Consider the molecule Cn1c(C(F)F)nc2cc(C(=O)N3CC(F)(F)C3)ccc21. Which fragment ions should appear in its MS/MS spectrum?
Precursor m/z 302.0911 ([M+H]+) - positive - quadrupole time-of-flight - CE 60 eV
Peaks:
# abundant (above 30% of base peak)
182.065 [C9H8F2N2+]
# less abundant (5-30%)
121.032 131.061 [C8H7N2+] 132.069 162.059 [C9H7FN2+] 181.057 [C9H7F2N2+]
# low abundance (below 5%)
104.050 161.051 [C9H6FN2+] 190.054 [C10H7FN2O+] 238.080 [C11H10F2N3O+]
CCS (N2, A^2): 166.4
